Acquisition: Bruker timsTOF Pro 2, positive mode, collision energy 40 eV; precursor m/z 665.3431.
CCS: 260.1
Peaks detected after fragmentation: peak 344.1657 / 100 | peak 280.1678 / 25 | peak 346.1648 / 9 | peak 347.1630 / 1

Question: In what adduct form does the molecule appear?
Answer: [2M+Na]+
Question: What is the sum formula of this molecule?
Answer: C18H27NO2S
Question: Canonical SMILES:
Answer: C1CCC(CNC(=O)CCS(C)=O)(c2ccccc2C)CC1
Question: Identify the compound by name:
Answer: 3-methanesulfinyl-N-{[1-(2-methylphenyl)cyclohexyl]methyl}propanamide
